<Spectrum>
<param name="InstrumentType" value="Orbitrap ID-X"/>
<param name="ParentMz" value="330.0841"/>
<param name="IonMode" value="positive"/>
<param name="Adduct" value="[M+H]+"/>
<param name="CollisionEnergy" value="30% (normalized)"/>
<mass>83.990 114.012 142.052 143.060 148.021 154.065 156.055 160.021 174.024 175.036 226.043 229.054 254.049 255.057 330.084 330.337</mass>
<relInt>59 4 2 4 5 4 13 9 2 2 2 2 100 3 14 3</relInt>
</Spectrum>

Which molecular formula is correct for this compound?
C15H15N5S2
Proposed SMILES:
CCCSCc1nnc2sc(-c3cc4ccccc4[nH]3)nn12
